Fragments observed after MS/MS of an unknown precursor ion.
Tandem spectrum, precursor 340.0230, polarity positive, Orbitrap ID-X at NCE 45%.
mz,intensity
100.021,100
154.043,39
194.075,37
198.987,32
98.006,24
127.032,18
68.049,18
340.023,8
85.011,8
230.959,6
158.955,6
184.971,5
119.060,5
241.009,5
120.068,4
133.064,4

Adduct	[M+H]+
Formula	C12H14BrN5S
Groups	pyrazole, aryl bromide
Smiles	Brc1cnn(CC2CN(c3nc(C4CC4)ns3)C2)c1
